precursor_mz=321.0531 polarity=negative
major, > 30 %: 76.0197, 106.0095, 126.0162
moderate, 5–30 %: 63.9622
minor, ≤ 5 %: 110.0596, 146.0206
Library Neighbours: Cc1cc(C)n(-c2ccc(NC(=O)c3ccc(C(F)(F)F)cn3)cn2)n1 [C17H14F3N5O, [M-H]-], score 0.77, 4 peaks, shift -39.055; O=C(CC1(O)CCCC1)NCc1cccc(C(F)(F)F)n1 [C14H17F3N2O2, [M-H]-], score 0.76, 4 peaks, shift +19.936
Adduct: [M-H]-
Neutral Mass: 322.0599
Candidate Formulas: C14H17ClF2O2S (-0.6 ppm), C12H13F3N2O3S (+1.5 ppm), C23H8F2 (+3.0 ppm), C9H11F5N2O5 (+4.9 ppm), C15H12F2N2O2S (+5.0 ppm); 96 CHNOPSFCl formulas within 10 ppm
Formula: C12H13F3N2O3S
Smiles: CC1C(NC(=O)c2cccc(C(F)(F)F)n2)CCS1(=O)=O
Instrument: Bruker timsTOF Pro 2
Collision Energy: 60 eV
Ccs: 169.1
